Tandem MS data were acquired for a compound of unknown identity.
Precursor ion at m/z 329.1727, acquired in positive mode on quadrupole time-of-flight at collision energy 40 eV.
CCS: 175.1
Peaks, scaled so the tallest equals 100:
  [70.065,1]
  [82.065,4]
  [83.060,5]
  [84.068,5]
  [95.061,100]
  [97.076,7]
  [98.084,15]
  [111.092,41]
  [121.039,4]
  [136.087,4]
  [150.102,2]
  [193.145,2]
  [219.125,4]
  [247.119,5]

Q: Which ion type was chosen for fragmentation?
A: [M+H]+
Q: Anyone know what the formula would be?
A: C16H20N6O2
Q: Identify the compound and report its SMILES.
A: Cn1ccnc1CN1CCN(Cc2nc(-c3ccco3)no2)CC1
